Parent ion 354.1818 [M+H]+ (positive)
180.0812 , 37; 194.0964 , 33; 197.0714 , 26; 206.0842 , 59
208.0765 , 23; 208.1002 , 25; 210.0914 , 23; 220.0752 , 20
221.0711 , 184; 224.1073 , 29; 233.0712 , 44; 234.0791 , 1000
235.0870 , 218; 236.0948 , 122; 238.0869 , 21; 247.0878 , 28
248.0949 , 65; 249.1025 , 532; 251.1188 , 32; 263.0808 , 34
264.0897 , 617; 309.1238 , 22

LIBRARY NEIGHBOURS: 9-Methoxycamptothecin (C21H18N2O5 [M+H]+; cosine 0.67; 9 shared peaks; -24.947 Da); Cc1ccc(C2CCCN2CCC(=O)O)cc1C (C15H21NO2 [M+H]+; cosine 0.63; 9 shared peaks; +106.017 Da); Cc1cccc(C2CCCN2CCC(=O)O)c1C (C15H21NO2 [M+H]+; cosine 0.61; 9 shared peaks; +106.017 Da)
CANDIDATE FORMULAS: C20H23N3O3 (+1.6 ppm), C18H25F2N3S (+2.3 ppm), C14H25F2N3O5 (-4.8 ppm), C10H21F6N7 (-4.9 ppm); 24 CHNOPSFCl formulas within 5 ppm
FORMULA: C20H23N3O3
FRAGMENTS: 264.0897 C16H12N2O2+; 249.1025 C16H13N2O+; 234.0791 C15H10N2O+
CLASS: Phenylpyridines
SMILES: COc1cc(-c2cn(C)c(=O)c3cnccc23)cc(OC)c1CN(C)C
INSTRUMENT: Orbitrap ID-X
COLLISION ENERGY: NCE 60%
